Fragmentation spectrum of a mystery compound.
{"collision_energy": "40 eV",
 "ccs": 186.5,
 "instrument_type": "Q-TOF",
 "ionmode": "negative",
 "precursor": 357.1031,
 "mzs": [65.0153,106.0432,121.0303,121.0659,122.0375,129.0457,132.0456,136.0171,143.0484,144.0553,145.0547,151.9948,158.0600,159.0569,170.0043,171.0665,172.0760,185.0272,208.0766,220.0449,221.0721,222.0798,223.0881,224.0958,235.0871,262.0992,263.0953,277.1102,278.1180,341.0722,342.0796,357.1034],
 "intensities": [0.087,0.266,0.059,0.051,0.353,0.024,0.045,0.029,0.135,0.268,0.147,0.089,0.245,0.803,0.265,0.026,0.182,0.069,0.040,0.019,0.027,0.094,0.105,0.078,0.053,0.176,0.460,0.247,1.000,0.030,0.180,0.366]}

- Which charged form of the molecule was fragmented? [M-H]-
- Enter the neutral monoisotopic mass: 358.1100
- m/z 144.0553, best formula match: C8H6N3-
- What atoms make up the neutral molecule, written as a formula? C17H18N4O3S
- Unsaturation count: 11
- What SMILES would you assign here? COc1ccc(S(=O)(=O)Nc2cc(-c3ccncc3)nn2C)c(C)c1
